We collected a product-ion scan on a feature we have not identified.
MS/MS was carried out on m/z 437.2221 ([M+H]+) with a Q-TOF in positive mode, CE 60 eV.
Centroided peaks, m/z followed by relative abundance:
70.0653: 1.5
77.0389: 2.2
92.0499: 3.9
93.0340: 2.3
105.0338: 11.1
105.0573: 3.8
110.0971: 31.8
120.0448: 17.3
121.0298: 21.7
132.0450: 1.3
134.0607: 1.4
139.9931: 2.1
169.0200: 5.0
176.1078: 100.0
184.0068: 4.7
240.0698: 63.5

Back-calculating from [M+H]+, 437.2221 - 1.0073 yields a neutral mass of 436.2148 Da.
Elemental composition C21H32N4O4S (+0.9 ppm, RDBE 8), picked from 129 formulas within 10 ppm.
Subformula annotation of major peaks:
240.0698 C11H14NO3S+, loss of C10H19N3O
176.1078 C11H14NO+, loss of C10H19N3O3S
120.0448 C7H6NO+, loss of C14H27N3O3S
110.0971 C7H12N+, loss of C14H21N3O4S
105.0338 C7H5O+, loss of C14H28N4O3S; benzoyl
Bond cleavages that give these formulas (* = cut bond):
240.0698 *C(=O)c1ccc(S(=O)(=O)NCC(C)C)cc1
105.0338 *C(=O)c1ccc(*)cc1
ID: CC(C)CNS(=O)(=O)c1ccc(C(=O)N2CCC(N3CCCC3C(N)=O)CC2)cc1  FORMULA: C21H32N4O4S
Can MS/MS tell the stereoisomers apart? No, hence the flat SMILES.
